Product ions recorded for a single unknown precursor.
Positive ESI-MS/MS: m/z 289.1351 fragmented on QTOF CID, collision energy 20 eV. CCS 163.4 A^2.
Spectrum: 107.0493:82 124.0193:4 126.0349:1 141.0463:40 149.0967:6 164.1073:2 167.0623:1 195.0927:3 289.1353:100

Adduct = [M+H]+
Precursor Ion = C16H18FN2O2+
Diagnostic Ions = 107.0493 = hydroxybenzyl
Formula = C16H17FN2O2
Smiles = CC(CCc1ccc(O)cc1)NC(=O)c1cncc(F)c1
